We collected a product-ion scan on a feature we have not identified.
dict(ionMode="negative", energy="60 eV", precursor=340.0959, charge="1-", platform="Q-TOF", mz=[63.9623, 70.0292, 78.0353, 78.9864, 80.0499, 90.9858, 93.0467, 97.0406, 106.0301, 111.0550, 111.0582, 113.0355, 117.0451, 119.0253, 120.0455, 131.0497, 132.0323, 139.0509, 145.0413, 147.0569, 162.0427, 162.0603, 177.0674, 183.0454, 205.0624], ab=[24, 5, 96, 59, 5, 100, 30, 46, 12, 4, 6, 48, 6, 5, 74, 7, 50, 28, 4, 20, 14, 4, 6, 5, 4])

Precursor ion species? [M-H]-. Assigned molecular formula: C14H19N3O5S. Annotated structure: C(=O)(NC(C)C(=O)N1CCS(=O)(=O)CC1)c1cccnc1OC.
